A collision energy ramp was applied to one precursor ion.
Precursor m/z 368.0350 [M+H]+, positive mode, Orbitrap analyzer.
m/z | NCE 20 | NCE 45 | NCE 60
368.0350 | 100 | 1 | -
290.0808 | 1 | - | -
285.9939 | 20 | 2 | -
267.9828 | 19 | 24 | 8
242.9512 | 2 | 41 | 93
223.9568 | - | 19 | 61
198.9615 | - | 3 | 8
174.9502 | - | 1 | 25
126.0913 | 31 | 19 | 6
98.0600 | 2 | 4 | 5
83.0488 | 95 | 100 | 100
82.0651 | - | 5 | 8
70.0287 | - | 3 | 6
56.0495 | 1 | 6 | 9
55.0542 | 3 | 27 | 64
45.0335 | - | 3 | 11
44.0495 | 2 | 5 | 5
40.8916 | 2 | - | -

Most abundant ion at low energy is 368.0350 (C13H15BrN5O3+); at high energy it is 83.0488 (C5H7O+).
What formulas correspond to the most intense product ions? 285.9939 C8H9BrN5O2+, 267.9828 C8H7BrN5O+, 223.9568 C6H3BrN5+, 126.0913 C7H12NO+, 83.0488 C5H7O+, 55.0542 C4H7+, 45.0335 C2H5O+. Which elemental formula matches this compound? C13H14BrN5O3. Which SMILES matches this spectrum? O=C(c1nc2ncc(Br)cn2n1)N1CCOCC12CCOC2.
